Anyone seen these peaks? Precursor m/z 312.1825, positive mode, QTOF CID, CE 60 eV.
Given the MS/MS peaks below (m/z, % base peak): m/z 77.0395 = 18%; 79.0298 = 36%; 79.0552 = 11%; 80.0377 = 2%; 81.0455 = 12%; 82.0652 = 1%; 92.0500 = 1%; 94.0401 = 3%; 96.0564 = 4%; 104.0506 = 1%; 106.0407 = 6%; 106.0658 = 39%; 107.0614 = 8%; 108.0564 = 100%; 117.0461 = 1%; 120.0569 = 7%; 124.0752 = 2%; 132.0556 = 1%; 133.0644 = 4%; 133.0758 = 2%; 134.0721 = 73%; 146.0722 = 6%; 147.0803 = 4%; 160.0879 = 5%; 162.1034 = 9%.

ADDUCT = [M+H]+
FORMULA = C17H21N5O
FRAGMENTS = 134.0721 C7H8N3+; 108.0564 C5H6N3+; 106.0658 C7H8N+; 79.0298 C4H3N2+; 77.0395 C6H5+
SMILES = Cc1cnc(C(=O)NC2CCN(c3ncccn3)CC2)c(C)c1
